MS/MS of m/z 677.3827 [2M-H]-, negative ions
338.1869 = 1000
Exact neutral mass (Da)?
339.1947
What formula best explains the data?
C20H25N3O2
Instrument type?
Bruker timsTOF Pro 2
CE:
20 eV
CCS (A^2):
262.8
